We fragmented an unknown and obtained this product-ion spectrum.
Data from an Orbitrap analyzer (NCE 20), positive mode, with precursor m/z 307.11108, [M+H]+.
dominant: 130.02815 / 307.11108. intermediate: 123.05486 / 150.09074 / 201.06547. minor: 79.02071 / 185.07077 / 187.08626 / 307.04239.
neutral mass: 306.1038
precursor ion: C15H19N2O3S+
fragments: 185.07077 C11H9N2O+, 130.02815 C8H4NO+, 79.02071 C2H7OS+
formula: C15H18N2O3S
rdbe: 8
groups: amide; nitrile; benzene ring
smiles: CC(C)CS(=O)(=O)C1CN(C(=O)c2ccc(C#N)cc2)C1
